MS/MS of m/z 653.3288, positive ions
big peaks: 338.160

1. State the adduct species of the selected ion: [2M+Na]+
2. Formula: C16H21N5O2
3. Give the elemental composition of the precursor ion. C32H42N10NaO4+
4. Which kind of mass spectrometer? Bruker timsTOF Pro 2
5. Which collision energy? 60 eV
6. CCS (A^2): 237.2
